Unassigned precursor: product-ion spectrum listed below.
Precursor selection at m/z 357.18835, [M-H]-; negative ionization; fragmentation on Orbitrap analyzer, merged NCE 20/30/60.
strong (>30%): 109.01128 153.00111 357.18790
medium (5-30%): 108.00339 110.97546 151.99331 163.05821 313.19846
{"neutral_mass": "358.1967", "precursor_ion": "C22H29O2S-", "fragments": "313.19846 C21H29S-, 153.00111 C7H5O2S-, 151.99331 C7H4O2S-, 109.01128 C6H5S-, 108.00339 C6H4S-", "neutral_losses": "CO2 (carbon dioxide) to 313.19846", "formula": "C22H30O2S", "rdbe": "8", "class": "Lipids and lipid-like molecules > Prenol lipids > Sesquiterpenoids", "groups": "carboxylic acid; thioether; benzene ring; prenyl", "smiles": "CC(C)=CCCC(C)=CCCC(C)=CCSc1ccccc1C(=O)O", "name": "Salirasib"}
